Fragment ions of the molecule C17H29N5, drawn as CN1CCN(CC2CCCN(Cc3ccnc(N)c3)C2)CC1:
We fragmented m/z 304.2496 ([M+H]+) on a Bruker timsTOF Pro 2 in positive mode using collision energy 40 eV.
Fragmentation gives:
[150.103, 100.0] [C8H12N3+]
[204.150, 71.3] [C12H18N3+]
[107.061, 40.8] [C6H7N2+]
[121.077, 28.6] [C7H9N2+]
[113.108, 22.2] [C6H13N2+]
[70.066, 11.6] [C4H8N+]
[80.050, 10.2] [C5H6N+]
[95.061, 3.6] [C5H7N2+]
[98.085, 3.5] [C5H10N2+]
[304.250, 2.2] [C17H30N5+]
